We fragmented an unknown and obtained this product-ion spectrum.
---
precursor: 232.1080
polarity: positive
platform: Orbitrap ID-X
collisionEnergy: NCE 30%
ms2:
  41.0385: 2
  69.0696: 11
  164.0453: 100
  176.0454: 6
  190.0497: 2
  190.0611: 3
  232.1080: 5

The [M+H]+ assignment implies a neutral mass of 232.1080 - 1.0073 = 231.1007 Da.
For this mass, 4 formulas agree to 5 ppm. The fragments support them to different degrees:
C12H13N3O2 -0.2 ppm, 98%
C9H17ClF3N +2.4 ppm, 0%
C7H14ClN7 +3.5 ppm, 10%
C7H16F3N3S -4.2 ppm, 10%
We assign C12H13N3O2, which fits the MS/MS peaks best (-0.2 ppm; RDBE = 8).
What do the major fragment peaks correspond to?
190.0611 C9H8N3O2+, loss of C3H6
176.0454 C8H6N3O2+, loss of C4H8
164.0453 C7H6N3O2+, loss of C5H8
69.0696 C5H9+, loss of C7H5N3O2
Cleavage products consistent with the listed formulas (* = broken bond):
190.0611 *C(C)n1ncc2cc(C(=O)O)cnc21
176.0454 *C(*)n1ncc2cc(C(=O)O)cnc21
164.0453 *n1ncc2cc(C(=O)O)cnc21
69.0696 *C(C)C1CC1
Match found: C12H13N3O2 / CC(C1CC1)n1ncc2cc(C(=O)O)cnc21
